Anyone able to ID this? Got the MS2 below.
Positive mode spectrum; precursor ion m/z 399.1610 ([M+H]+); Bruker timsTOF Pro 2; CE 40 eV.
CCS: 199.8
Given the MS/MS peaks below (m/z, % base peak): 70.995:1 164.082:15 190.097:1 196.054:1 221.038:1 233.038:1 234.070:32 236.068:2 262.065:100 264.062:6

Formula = C19H22N6O2S
Smiles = Cc1cnn(C2CN(C(=O)c3sc(-c4c(C)c(C)nn(C)c4=O)nc3C)C2)c1
